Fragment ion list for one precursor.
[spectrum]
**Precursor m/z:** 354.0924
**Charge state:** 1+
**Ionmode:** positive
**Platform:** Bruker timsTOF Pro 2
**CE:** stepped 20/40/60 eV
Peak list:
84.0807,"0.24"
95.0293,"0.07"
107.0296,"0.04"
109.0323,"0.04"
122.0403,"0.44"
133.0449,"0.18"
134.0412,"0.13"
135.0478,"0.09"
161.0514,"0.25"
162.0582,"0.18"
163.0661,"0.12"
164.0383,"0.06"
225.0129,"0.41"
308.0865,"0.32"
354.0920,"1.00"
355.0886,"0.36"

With [M+H]+ as the ion type, we get M = 354.0924 - 1.0073 = 353.0851.
Elemental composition C15H16FN3O4S (+1.6 ppm, RDBE 9), picked from 103 formulas within 10 ppm.
Formulas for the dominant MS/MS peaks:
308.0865 C14H15FN3O2S+, loss of formic acid (or H2O + CO) (CH2O2)
225.0129 C9H6FN2O2S+, loss of C6H11NO2
164.0383 C5H10NO3S+, loss of C10H7FN2O
163.0661 C9H8FN2+, loss of C6H9NO4S
161.0514 C9H6FN2+, loss of C6H11NO4S
95.0293 C6H4F+, loss of C9H13N3O4S
84.0807 C5H10N+, loss of C10H7FN2O4S; tetrahydropyridinium (piperidine type)
Which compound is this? 1-{[1-(2-fluorophenyl)-1H-pyrazol-4-yl]sulfonyl}piperidine-2-carboxylic acid, C15H16FN3O4S, SMILES O=C(O)C1CCCCN1S(=O)(=O)c1cnn(-c2ccccc2F)c1.
